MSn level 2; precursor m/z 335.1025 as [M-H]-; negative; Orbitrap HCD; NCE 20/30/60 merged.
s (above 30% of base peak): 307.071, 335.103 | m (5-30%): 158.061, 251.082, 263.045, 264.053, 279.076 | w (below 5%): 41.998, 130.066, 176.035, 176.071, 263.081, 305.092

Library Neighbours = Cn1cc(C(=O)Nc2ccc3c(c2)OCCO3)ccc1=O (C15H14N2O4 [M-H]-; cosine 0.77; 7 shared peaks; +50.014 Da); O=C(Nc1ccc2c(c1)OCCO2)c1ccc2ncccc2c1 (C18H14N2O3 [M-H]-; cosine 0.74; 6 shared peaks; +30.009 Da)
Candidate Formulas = C20H17FN2S (+0.4 ppm), C10H22ClFN2O7 (-0.5 ppm), C9H18Cl2N10 (+1.4 ppm), C19H16N2O4 (-3.7 ppm); 42 CHNOPSFCl formulas within 5 ppm
Formula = C19H16N2O4
Neutral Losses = C2H4 (ethylene) to 307.071
Smiles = Cn1cc(C(=O)Nc2ccc3c(c2)OCCO3)c2ccccc2c1=O
Name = CeMMEC1
